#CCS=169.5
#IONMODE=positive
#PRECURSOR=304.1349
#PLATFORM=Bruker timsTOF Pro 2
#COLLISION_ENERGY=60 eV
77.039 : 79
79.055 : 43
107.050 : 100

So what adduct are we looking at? [M+H]+. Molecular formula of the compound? C17H18FNO3. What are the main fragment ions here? 79.055 C6H7+; 77.039 C6H5+. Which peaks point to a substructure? 77.039 = phenyl. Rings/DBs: 9. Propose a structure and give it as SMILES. CC(CNC(=O)Cc1ccccc1O)Oc1ccccc1F.
